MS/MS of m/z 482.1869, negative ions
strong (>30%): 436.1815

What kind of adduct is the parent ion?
[M+HCOO]-
Neutral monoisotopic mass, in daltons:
437.1885
Write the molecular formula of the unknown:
C23H27N5O2S
Label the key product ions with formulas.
436.1815 C23H26N5O2S-
Canonical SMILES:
CCCC(NC(=O)c1cnc2snc(C)c2c1)C(=O)Nc1cccc(N2CCCC2)c1
Instrument:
Orbitrap ID-X
CE:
NCE 15
